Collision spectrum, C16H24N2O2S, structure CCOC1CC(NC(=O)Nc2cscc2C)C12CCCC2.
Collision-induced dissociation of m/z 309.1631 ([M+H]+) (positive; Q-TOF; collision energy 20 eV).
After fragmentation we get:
strong (>30%): 114.038
medium (5-30%): 79.055 107.086 124.113 170.154 309.163
weak (<5%): 153.128 169.043
